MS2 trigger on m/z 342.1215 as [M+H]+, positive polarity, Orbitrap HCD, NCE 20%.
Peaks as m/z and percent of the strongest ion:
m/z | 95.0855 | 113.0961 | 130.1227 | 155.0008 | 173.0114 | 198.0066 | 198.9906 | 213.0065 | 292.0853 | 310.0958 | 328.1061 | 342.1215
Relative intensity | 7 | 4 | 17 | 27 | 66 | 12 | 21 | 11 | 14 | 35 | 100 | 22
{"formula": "C15H20ClN3O4", "smiles": "c1(C(=O)OC)ncc(NC(=O)NCC2CCCC(C)O2)cc1Cl"}
